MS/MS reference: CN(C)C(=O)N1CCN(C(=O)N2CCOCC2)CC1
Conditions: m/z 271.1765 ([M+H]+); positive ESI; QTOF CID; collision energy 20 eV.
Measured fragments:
large, > 30 %: [72.0445 [C3H6NO+]	114.0553 [C5H8NO2+]	184.1088 [C8H14N3O2+]	226.1193 [C10H16N3O3+]	271.1769 [C12H23N4O3+]]
medium, 5–30 %: [139.0502 [C6H7N2O2+]]
small, ≤ 5 %: [140.1194 [C7H14N3+]	182.1291 [C9H16N3O+]]
